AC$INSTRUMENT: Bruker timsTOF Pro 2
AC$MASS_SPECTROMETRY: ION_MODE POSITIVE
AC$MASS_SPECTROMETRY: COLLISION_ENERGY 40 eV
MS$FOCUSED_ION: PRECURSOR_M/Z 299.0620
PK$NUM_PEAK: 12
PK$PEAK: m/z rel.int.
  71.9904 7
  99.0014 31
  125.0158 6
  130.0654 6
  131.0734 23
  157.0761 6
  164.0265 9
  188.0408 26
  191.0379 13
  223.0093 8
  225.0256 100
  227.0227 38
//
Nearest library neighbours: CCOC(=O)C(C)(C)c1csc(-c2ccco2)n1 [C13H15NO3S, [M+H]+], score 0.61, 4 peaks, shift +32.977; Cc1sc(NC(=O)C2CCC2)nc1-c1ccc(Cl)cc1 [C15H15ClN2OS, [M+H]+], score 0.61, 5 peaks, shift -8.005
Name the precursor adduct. [M+H]+
What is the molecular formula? C13H15ClN2O2S
Which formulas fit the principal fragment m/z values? 225.0256 C10H10ClN2S+, 223.0093 C10H8ClN2S+, 191.0379 C10H8ClN2+, 188.0408 C10H8N2S+, 157.0761 C10H9N2+, 125.0158 C7H6Cl+, 99.0014 C3H3N2S+
Functional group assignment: alcohol; thioether; benzene ring; imidazole; aryl chloride
Any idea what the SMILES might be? Cc1c(Cl)cccc1-n1ccnc1SCC(O)CO
